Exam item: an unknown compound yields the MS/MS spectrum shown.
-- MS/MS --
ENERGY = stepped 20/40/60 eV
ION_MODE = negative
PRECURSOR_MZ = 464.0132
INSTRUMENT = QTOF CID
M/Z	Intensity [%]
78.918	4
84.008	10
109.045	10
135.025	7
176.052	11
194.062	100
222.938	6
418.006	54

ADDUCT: [M+HCOO]-
FORMULA: C17H14BrF4NO2
SMILES: C(C(=O)NC(CO)c1ccc(Br)cc1C(F)(F)F)c1ccc(F)cc1
